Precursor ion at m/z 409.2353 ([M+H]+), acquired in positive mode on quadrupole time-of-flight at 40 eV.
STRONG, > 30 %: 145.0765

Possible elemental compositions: C16H34Cl2N8 (-0.8 ppm), C22H28N6O2 (+1.6 ppm), C18H36N2O6S (-3.4 ppm), C15H33FN8S2 (+6.5 ppm), C16H32F4N2O5 (+8.1 ppm); 68 CHNOPSFCl formulas within 10 ppm. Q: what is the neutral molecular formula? C22H28N6O2. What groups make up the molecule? alcohol; tertiary amine; pyridine; piperidine; pyrrolidine; imidazole. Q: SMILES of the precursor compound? Cc1ccc2ncc(CN3CCCC(n4ncc(N5CCC(O)C5)cc4=O)C3)n2c1.
